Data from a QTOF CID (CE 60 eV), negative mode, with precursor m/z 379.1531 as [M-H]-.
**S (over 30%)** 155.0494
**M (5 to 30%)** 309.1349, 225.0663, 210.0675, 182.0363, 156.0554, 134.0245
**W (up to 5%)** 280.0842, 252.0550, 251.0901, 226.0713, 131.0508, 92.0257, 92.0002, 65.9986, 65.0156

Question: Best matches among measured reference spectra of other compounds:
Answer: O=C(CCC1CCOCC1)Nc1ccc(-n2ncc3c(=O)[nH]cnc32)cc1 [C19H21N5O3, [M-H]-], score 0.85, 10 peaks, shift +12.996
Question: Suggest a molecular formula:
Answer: C19H20N6O3
Question: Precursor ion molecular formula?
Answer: C19H19N6O3-
Question: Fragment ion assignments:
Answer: 280.0842 C14H10N5O2-, 134.0245 C7H4NO2-
Question: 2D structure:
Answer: CCCN1CC(C(=O)Nc2ccc(-n3ncc4c(=O)[nH]cnc43)cc2)CC1=O
